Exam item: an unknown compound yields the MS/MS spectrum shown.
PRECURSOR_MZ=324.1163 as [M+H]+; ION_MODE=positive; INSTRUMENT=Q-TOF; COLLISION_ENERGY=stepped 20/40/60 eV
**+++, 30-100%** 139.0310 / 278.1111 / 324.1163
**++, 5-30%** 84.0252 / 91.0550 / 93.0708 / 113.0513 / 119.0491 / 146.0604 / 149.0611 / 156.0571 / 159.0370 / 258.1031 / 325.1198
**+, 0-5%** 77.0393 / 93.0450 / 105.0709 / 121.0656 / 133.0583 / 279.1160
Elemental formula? C15H15F2N3O3. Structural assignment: O=C(O)C(NC(=O)c1ccnn1CC(F)F)c1cccc(C)c1.
